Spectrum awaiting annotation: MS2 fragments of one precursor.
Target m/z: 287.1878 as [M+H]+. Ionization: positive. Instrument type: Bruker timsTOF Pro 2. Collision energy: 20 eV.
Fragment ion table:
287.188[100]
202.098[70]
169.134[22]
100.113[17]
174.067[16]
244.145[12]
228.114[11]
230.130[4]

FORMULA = C16H22N4O
SMILES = CCCN1CCCN(C(=O)c2nc3ccccc3[nH]2)CC1
